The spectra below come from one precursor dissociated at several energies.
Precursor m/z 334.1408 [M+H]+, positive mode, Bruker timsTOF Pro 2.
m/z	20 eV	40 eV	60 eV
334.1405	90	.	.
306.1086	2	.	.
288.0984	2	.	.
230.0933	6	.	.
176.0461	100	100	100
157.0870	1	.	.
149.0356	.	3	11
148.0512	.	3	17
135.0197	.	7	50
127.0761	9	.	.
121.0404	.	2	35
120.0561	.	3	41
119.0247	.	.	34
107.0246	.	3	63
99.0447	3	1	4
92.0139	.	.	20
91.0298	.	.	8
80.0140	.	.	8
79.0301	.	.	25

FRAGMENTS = 176.0461 C8H6N3O2+, 148.0512 C7H6N3O+, 121.0404 C6H5N2O+, 120.0561 C6H6N3+, 119.0247 C6H3N2O+
FORMULA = C16H19N3O5
SMILES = CCOC(=O)C1(C(=O)Nc2cnc3onc(C)c3c2)CCOCC1
NAME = ethyl 4-({3-methyl-[1,2]oxazolo[5,4-b]pyridin-5-yl}carbamoyl)oxane-4-carboxylate
